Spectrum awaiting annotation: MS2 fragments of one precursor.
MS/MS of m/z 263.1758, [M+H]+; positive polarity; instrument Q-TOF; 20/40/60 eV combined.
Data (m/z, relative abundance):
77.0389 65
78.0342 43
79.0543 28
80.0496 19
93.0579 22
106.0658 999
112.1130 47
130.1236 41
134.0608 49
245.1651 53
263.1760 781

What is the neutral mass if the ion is [M+H]+? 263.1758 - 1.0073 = 262.1685 Da.
Only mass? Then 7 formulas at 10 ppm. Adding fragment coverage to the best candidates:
C8H22N8S -1.1 ppm, 8%
C15H22N2O2 +1.5 ppm, 100%
C8H19FN8O +7.4 ppm, 15%
The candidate C15H22N2O2 wins on explained fragment intensity; error +1.5 ppm, RDBE 6.
MS2 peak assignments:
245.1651 C15H21N2O+, loss of water (H2O)
134.0608 C8H8NO+, loss of C7H15NO
130.1236 C7H16NO+, loss of C8H7NO
112.1130 C7H14N+, loss of C8H9NO2
106.0658 C7H8N+, loss of C8H15NO2
78.0342 C5H4N+, loss of C10H19NO2
77.0389 C6H5+, loss of C9H18N2O2
Annotation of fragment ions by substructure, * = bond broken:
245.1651 *C(C)C1CCN(C(=O)CCc2ccncc2)CC1
134.0608 *C(=O)CCc1ccncc1
130.1236 *N1CCC(C(C)O)CC1
112.1130 *C(C)C1CCN(*)CC1
Top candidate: 1-[4-(1-hydroxyethyl)piperidin-1-yl]-3-(pyridin-4-yl)propan-1-one, C15H22N2O2, SMILES CC(O)C1CCN(C(=O)CCc2ccncc2)CC1
